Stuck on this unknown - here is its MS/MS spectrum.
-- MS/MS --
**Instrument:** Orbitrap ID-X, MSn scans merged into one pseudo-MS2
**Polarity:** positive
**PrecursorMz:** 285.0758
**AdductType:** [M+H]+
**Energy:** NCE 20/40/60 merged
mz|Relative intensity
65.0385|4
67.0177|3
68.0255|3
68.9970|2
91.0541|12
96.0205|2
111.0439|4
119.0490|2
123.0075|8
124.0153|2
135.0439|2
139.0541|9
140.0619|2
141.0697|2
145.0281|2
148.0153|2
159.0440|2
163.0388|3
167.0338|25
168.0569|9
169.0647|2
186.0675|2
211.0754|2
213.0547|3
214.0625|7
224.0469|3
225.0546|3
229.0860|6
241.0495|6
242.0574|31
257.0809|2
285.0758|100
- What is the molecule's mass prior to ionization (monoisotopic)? 284.0685
- Precursor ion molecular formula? C16H13O5+
- Top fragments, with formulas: 242.0574 C14H10O4+, 241.0495 C14H9O4+, 65.0385 C5H5+
- Suggest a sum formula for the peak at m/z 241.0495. C14H9O4+
- What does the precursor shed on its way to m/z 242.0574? C2H3O
- Determine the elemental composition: C16H12O5
- How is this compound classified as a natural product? Shikimates and Phenylpropanoids; Isoflavonoids
- Structural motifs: phenol, methoxy, benzene ring
- SMILES: COc1cc(O)c2c(=O)c(-c3ccc(O)cc3)coc2c1
- Identify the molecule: Prunetin
